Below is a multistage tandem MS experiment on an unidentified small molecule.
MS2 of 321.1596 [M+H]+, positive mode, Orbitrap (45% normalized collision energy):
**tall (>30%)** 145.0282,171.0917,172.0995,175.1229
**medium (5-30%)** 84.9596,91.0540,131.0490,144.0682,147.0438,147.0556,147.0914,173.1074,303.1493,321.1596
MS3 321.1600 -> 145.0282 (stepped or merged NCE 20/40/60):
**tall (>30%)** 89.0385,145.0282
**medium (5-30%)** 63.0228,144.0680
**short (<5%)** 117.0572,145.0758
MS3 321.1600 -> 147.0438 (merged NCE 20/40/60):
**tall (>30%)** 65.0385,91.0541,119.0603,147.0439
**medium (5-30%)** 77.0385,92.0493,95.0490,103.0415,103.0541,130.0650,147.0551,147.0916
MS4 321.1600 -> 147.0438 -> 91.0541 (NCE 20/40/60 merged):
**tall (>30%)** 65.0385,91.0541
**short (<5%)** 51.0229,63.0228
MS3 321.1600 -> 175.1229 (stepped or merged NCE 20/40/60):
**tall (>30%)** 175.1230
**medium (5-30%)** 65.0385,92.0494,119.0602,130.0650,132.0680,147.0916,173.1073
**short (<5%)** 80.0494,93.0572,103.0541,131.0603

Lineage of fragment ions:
C20H21N2O2+ -(C11H16N2)-> C9H5O2+
C20H21N2O2+ -(C11H14N2)-> C9H7O2+ -(C2O2)-> C7H7+
C20H21N2O2+ -(C9H6O2)-> C11H15N2+
1. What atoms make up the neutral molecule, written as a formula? C20H20N2O2
2. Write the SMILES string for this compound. O=C(Nc1ccccc1N1CCCCC1)c1cc2ccccc2o1
